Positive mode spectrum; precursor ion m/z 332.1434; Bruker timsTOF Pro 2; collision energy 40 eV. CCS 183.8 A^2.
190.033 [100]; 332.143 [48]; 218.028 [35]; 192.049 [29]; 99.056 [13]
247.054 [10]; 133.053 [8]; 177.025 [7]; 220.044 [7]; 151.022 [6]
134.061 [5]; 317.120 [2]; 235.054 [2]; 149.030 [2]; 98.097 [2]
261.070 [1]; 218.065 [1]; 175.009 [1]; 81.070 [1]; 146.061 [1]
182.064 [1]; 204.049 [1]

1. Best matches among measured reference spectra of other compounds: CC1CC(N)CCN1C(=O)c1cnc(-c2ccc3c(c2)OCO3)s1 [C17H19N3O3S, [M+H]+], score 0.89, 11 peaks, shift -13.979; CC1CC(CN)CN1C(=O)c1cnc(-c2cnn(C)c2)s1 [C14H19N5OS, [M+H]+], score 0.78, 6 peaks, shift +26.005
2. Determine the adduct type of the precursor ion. [M+H]+
3. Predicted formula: C17H21N3O2S
4. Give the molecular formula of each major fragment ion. 247.054 C12H11N2O2S+; 220.044 C11H10NO2S+; 218.028 C11H8NO2S+; 192.049 C10H10NOS+; 190.033 C10H8NOS+; 177.025 C9H7NOS+; 99.056 C4H7N2O+
5. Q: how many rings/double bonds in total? 9
6. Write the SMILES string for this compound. COc1ccc(-c2ncc(C(=O)N3CCC(N)CC3C)s2)cc1
